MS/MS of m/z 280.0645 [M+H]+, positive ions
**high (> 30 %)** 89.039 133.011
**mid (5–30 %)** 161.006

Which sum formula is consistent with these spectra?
C13H13NO4S
Enter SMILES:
CC(O)(CNC(=O)c1csc2ccccc12)C(=O)O
Instrument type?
Bruker timsTOF Pro 2
Collision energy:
60 eV
Collision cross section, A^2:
160.6
